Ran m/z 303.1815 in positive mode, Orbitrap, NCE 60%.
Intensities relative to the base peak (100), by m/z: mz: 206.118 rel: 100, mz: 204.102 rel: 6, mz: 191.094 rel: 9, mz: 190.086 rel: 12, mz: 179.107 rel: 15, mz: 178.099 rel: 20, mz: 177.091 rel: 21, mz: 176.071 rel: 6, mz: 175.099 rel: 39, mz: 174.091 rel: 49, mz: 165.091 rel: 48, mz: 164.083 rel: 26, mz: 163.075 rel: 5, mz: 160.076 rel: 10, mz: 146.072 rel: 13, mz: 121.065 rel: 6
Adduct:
[M+H]+
What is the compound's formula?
C16H22N4O2
Substructure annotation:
methoxy, tertiary amine, benzene ring
Proposed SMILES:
COc1cc2c(cc1OC)CN(Cc1nnc(C)n1C)CC2
What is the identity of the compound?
2-[(4,5-dimethyl-4H-1,2,4-triazol-3-yl)methyl]-6,7-dimethoxy-1,2,3,4-tetrahydroisoquinoline
